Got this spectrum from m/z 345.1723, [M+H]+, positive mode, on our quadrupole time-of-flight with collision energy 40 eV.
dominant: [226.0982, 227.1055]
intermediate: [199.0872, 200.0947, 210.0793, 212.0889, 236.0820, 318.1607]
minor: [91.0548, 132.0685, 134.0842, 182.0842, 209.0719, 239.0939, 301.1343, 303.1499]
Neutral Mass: 344.1637
Precursor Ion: C21H21N4O+
Formula: C21H20N4O
Rdbe: 14
Groups: amide, aniline nitrogen, benzene ring, pyrimidine
Smiles: Cc1ncncc1C(=O)N1CCN(Cc2ccccc2)c2ccccc21
